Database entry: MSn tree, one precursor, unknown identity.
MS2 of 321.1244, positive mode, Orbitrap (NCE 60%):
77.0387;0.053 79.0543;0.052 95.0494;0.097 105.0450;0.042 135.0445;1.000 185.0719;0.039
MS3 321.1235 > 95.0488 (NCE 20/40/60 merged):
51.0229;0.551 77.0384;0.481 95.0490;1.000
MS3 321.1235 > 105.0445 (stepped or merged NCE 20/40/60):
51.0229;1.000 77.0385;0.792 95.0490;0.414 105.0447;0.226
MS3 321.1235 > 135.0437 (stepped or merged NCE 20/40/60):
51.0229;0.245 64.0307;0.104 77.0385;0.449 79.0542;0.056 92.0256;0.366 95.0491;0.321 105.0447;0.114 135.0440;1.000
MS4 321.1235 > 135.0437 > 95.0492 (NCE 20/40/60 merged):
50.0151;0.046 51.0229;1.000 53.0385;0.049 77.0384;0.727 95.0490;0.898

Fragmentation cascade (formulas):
C19H17N2O3+ -(C13H10N2O2)-> C6H7O+
C19H17N2O3+ -(C11H10N2O)-> C8H7O2+ -(C2O)-> C6H7O+
- Note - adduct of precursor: [M+H]+
- what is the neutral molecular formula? C19H16N2O3
- SMILES: COc1ccccc1C(=O)N1CCn2c1cc1ccccc1c2=O
